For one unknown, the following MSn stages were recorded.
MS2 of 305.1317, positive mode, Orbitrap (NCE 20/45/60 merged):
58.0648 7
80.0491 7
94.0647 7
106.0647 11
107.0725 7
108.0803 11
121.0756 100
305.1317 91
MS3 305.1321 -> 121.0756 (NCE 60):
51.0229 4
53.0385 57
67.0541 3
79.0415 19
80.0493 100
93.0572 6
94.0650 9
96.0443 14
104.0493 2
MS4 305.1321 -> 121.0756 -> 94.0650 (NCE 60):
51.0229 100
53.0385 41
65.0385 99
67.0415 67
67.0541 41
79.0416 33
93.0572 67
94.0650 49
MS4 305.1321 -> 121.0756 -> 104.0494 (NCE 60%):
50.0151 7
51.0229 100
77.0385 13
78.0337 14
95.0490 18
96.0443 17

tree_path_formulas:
C16H21N2O2S+ -(C9H12O2S)-> C7H9N2+ -(CHN)-> C6H8N+
C16H21N2O2S+ -(C9H12O2S)-> C7H9N2+ -(H3N)-> C7H6N+
Adduct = [M+H]+
Formula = C16H20N2O2S
Smiles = Cc1ccc(C)c(S(=O)(=O)N(C)C(C)c2cccnc2)c1
